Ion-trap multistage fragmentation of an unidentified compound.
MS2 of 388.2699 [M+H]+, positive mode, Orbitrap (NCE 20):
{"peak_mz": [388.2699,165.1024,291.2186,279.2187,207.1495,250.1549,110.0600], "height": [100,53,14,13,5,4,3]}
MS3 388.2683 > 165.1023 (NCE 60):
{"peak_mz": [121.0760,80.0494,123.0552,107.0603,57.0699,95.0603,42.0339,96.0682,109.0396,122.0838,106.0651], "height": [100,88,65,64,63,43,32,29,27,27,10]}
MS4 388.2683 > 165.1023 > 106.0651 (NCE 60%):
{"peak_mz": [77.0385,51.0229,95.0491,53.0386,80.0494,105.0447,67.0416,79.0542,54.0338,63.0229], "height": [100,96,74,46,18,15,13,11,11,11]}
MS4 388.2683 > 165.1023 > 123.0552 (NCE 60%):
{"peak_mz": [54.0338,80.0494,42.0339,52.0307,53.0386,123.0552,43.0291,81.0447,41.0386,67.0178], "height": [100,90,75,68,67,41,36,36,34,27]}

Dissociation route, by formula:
C21H34N5O2+ -(C12H21N3O)-> C9H13N2O+ -(C2H5NO)-> C7H8N+
C21H34N5O2+ -(C12H21N3O)-> C9H13N2O+ -(C3H6)-> C6H7N2O+
- Neutral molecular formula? C21H33N5O2
- 2D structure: Cc1nc(CN2CCC(CNC(=O)c3cn(C)nc3C(C)(C)C)CC2)oc1C
